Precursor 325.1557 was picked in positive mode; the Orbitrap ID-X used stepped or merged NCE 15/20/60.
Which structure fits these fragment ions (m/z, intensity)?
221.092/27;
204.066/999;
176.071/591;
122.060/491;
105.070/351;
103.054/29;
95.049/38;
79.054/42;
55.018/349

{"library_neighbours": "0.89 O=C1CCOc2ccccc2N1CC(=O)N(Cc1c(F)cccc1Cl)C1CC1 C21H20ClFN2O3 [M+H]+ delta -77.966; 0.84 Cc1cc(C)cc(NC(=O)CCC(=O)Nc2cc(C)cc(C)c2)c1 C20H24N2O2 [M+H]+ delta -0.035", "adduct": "[M+H]+", "neutral_mass": "324.1474", "candidate_formulas": "C16H21FN2O4 (-0.3 ppm), C12H20N8OS (+1.1 ppm), C19H20N2O3 (+3.2 ppm), C11H21F5N2O3 (+3.7 ppm); 20 CHNOPSFCl formulas within 5 ppm", "formula": "C19H20N2O3", "fragments": "204.066 C11H10NO3+, 176.071 C10H10NO2+, 122.060 C7H8NO+", "smiles": "CC(NC(=O)CN1C(=O)CCOc2ccccc21)c1ccccc1"}
